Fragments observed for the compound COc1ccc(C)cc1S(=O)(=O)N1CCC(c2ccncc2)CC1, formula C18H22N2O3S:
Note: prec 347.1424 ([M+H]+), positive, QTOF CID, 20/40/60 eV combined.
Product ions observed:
106.0661 (6) C7H8N+
120.0817 (81) C8H10N+
132.0816 (2) C9H10N+
161.1082 (3) C10H13N2+
162.1160 (10) C10H14N2+
347.1442 (100) C18H23N2O3S+
